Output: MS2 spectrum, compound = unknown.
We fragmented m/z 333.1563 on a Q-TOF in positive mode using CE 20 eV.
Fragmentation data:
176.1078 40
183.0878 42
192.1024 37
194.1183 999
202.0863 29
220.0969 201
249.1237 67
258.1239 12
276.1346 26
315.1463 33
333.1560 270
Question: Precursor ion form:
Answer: [M+H]+
Question: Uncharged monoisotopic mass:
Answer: 332.1485
Question: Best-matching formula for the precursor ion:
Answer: C16H21N4O4+
Question: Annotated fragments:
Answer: 315.1463 C16H19N4O3+, 249.1237 C13H17N2O3+, 220.0969 C12H14NO3+, 194.1183 C11H16NO2+, 192.1024 C11H14NO2+, 183.0878 C7H11N4O2+, 176.1078 C11H14NO+
Question: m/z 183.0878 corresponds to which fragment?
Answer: C7H11N4O2+
Question: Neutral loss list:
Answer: H2O (water) to 315.1463
Question: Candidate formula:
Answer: C16H20N4O4
Question: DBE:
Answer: 9
Question: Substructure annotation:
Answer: methoxy, urea, benzene ring, morpholine
Question: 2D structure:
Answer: COc1cccc(C2CN(C(=O)NCc3nonc3C)CCO2)c1
Question: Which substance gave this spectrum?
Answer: 2-(3-methoxyphenyl)-N-[(4-methyl-1,2,5-oxadiazol-3-yl)methyl]morpholine-4-carboxamide
